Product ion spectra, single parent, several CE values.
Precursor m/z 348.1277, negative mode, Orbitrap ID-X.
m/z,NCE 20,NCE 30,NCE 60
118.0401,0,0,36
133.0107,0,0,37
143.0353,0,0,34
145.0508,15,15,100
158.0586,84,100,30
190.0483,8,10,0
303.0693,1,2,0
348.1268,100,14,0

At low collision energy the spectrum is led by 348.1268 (C19H18N5S-); at high energy, 145.0508 (C7H5N4-) takes over.
adduct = [M-H]-
fragments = 158.0586 C8H6N4-; 145.0508 C7H5N4-; 143.0353 C7H3N4-; 133.0107 C8H5S-
formula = C19H19N5S
smiles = c1ccc2scc(C(CNc3ncnc4cnccc34)N(C)C)c2c1
name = N-[2-(1-benzothiophen-3-yl)-2-(dimethylamino)ethyl]pyrido[3,4-d]pyrimidin-4-amine
